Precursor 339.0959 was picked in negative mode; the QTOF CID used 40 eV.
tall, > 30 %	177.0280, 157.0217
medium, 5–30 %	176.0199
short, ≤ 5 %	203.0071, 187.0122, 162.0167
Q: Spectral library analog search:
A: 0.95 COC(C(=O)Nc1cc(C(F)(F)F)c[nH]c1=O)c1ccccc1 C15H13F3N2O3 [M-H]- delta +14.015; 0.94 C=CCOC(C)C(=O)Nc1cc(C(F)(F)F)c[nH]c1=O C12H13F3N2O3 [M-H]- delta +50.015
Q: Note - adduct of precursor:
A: [M-H]-
Q: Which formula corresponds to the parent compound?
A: C16H15F3N2O3
Q: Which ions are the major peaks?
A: 203.0071 C7H2F3N2O2-; 177.0280 C6H4F3N2O-; 176.0199 C6H3F3N2O-; 157.0217 C6H3F2N2O-
Q: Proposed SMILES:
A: CCOC(C(=O)Nc1cc(C(F)(F)F)c[nH]c1=O)c1ccccc1
